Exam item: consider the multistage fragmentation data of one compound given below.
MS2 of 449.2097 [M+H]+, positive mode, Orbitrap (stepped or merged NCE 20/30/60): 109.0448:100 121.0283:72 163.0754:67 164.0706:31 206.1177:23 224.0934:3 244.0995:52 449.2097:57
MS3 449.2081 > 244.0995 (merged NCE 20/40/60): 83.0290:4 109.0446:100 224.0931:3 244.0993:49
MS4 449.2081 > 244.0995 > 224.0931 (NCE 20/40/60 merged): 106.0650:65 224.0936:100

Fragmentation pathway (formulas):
C24H26FN6O2+ -(C12H15NO2)-> C12H11FN5+ -(FH)-> C12H10N5+
FORMULA: C24H25FN6O2
SMILES: CC(C)Oc1ccc(C(=O)NCCn2ncc3c(NCc4ccc(F)cc4)ncnc32)cc1
